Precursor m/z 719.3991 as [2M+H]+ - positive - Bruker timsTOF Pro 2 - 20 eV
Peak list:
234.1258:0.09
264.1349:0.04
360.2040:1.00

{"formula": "C18H25N5O3", "fragments": "360.2040 C18H26N5O3+, 264.1349 C13H18N3O3+", "groups": "amide, lactam, pyrazole", "smiles": "C1(C(=O)Nc2c(C)noc2CC)CC(=O)N(CC)C1c1cnn(C)c1C"}
